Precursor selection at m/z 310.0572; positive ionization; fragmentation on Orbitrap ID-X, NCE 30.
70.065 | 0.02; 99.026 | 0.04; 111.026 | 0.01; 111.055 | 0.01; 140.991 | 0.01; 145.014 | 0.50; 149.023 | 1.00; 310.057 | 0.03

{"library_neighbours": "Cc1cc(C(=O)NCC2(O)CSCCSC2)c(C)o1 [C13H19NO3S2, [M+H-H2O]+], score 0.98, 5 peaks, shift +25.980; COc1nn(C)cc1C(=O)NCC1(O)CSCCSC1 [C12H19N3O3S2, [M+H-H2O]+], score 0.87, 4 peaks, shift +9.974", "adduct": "[M+H-H2O]+", "neutral_mass": "327.0599", "formula": "C14H17NO4S2", "fragments": "149.023 C8H5O3+; 145.014 C6H9S2+; 99.026 C5H7S+", "groups": "amide; alcohol; thioether; benzene ring", "smiles": "O=C(NCC1(O)CSCCSC1)c1ccc2c(c1)OCO2"}
